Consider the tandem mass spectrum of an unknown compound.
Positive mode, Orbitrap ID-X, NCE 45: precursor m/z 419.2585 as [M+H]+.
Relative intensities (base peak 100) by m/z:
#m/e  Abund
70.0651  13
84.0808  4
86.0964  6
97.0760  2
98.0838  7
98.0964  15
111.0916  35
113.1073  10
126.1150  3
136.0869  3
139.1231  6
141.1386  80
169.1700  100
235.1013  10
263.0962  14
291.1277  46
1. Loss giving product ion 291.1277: C7H16N2
2. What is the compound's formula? C21H34N6OS
3. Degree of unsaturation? 8
4. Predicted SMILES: CC(C)N1CCN(CCCN2CCN(Cc3nc(-c4cccs4)no3)CC2)CC1
